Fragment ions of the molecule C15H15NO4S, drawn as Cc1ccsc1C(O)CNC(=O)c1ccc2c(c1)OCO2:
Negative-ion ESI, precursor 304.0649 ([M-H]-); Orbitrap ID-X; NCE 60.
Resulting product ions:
[
[41.9981, 172]
[70.9956, 150]
[84.0087, 339]
[91.0184, 286]
[97.0113, 999]
[109.0291, 144]
[121.0291, 136]
[206.0452, 110]
]
